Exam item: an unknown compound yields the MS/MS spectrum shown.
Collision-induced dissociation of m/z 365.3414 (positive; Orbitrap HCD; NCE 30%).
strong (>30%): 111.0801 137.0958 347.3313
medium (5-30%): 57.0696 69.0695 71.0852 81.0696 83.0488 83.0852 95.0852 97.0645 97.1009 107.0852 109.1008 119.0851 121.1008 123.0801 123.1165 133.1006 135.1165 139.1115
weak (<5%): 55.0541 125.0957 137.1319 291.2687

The [M+H]+ assignment implies a neutral mass of 365.3414 - 1.0073 = 364.3341 Da.
Considering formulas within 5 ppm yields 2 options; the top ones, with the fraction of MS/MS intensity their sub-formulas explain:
C24H44O2 0.0 ppm, 97%
C17H41FN6O +4.2 ppm, 5%
On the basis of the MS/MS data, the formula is C24H44O2 (0.0 ppm; 3 rings and double bonds).
Assigned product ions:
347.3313 C24H43O+, loss of water (H2O)
139.1115 C9H15O+, loss of C15H30O
137.0958 C9H13O+, loss of C15H32O
123.0801 C8H11O+, loss of C16H34O
111.0801 C7H11O+, loss of C17H34O
109.1008 C8H13+, loss of C16H32O2
97.0645 C6H9O+, loss of C18H36O
95.0852 C7H11+, loss of C17H34O2
69.0695 C5H9+, loss of C19H36O2; prenyl cation
Identified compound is tCFA15; C24H44O2; C(CCO)CCCCCCCCCCCCC1=C(C)C(=O)CCC1(C)C
Chemical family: Lipids and lipid-like molecules > Fatty Acyls > Fatty alcohols
